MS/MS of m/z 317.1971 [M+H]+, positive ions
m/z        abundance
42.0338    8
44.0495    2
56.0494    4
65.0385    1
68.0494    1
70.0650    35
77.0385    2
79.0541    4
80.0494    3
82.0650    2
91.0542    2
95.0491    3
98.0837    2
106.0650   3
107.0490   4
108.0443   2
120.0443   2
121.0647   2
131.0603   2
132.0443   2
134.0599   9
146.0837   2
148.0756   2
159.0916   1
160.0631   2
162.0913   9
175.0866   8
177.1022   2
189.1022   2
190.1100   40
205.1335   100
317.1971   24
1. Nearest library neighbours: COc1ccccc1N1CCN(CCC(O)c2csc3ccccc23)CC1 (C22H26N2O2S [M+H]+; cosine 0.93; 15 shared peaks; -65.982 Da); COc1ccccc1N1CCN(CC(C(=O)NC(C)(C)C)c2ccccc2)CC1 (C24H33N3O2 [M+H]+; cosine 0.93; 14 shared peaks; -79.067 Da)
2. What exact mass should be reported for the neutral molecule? 316.1899
3. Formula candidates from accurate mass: C17H24N4O2 (-0.3 ppm), C8H26FN8O2P (-0.7 ppm), C17H32OS2 (+1.2 ppm), C16H28O6 (+3.9 ppm), C10H21FN10O (+4.6 ppm); 12 CHNOPSFCl formulas within 5 ppm
4. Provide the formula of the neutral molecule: C17H24N4O2
5. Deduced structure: COc1ccccc1N1CCN(Cc2nc(C(C)C)no2)CC1
6. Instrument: Orbitrap ID-X, MSn scans merged into one pseudo-MS2
7. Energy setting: merged NCE 20/30/40/60
